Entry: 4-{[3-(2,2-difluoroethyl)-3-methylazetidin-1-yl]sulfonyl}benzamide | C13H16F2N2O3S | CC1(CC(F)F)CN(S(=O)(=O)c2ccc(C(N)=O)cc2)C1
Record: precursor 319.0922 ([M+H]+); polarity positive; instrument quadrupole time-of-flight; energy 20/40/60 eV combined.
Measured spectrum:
65.0387[3] C5H5+ | 74.0154[4] C6H2+ | 75.0231[26] C6H3+ | 92.0496[9] C6H6N+ | 96.0813[3] C6H10N+ | 103.0182[100] C7H3O+
116.0872[3] C6H11FN+ | 120.0449[56] C7H6NO+ | 134.0781[4] C6H10F2N+ | 168.9954[5] C7H5O3S+ | 169.9995[4] | 170.9927[3]
184.0072[49] C7H6NO3S+ | 201.0338[3] | 213.0334[23] C8H9N2O3S+ | 319.0924[56] C13H17F2N2O3S+
CCS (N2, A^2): 166.9
